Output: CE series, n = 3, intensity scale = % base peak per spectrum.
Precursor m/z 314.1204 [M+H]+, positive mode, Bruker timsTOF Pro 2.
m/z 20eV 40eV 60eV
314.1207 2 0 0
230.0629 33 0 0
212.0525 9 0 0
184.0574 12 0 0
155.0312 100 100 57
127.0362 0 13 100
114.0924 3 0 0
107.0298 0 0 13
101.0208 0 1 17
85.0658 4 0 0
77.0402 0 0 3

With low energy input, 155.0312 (C8H5F2O+) is the prominent product ion; with high energy input, 127.0362 (C7H5F2+) is.
FRAGMENTS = 230.0629 C10H10F2NO3+; 184.0574 C9H8F2NO+; 155.0312 C8H5F2O+; 127.0362 C7H5F2+
FORMULA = C15H17F2NO4
SMILES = O1CCC(N(CC(=O)O)C(=O)c2cc(F)c(C)cc2F)CC1
